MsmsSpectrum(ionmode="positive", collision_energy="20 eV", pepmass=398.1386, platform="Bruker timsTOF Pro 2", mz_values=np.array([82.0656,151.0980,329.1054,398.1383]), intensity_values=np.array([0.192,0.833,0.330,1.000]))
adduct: [M+H]+
neutral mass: 397.1306
formula: C20H20ClN5O2
precursor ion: C20H21ClN5O2+
fragments: 329.1054 C18H18ClN2O2+, 151.0980 C7H11N4+, 82.0656 C5H8N+
smiles: O=C(CN1CCC(n2cncn2)C1)Nc1ccc(Oc2ccccc2Cl)cc1
name: N-[4-(2-chlorophenoxy)phenyl]-2-[3-(1H-1,2,4-triazol-1-yl)pyrrolidin-1-yl]acetamide
